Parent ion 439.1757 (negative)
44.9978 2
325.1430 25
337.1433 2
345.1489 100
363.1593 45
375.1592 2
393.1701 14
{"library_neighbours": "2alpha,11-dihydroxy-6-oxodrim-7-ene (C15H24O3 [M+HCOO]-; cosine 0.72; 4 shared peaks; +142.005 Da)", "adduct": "[M+HCOO]-", "formula": "C21H27FO6", "class": "Lipids and lipid-like molecules > Steroids and steroid derivatives > Hydroxysteroids", "name": "triamcinolone", "smiles": "CC12C=CC(=O)C=C1CCC1C3CC(O)C(O)(C(=O)CO)C3(C)CC(O)C12F", "instrument": "Orbitrap ID-X", "collision_energy": "20% (normalized)"}
